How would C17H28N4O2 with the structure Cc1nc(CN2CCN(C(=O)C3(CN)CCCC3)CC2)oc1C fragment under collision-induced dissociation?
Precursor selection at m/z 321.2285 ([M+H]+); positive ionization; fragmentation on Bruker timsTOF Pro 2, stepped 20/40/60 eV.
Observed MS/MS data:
mz,intensity,formula
196.1455,999,C10H18N3O+
321.2296,370,C17H29N4O2+
99.0928,270,C5H11N2+
110.0610,210,C6H8NO+
304.2031,77,C17H26N3O2+
87.0929,48,C4H11N2+
98.0976,46,C6H12N+
97.0658,23,C6H9O+
81.0711,23,C6H9+
